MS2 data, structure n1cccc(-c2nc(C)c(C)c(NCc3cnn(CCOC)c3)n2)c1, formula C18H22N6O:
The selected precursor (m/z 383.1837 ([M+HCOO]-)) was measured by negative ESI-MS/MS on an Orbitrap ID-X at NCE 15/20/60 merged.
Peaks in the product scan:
| m/z | rel. int. | ion |
|---|---|---|
| 44.9977 | 100 |  |
| 199.0982 | 34 | C11H11N4- |
| 337.1776 | 58 | C18H21N6O- |
